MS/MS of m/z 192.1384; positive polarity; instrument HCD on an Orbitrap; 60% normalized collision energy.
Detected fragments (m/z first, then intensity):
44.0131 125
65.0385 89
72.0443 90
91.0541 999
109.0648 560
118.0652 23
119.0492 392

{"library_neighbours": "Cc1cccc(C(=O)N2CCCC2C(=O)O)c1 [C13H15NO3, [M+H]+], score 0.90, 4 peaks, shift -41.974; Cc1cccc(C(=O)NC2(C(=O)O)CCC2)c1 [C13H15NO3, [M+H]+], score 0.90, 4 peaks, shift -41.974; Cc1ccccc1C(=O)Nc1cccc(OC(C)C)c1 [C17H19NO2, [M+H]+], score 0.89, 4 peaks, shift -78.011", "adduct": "[M+H]+", "candidate_formulas": "C12H17NO (+0.6 ppm)", "formula": "C12H17NO", "rdbe": "5", "groups": "amide; benzene ring", "smiles": "CCN(CC)C(=O)c1cccc(C)c1", "name": "Diethyltoluamide"}
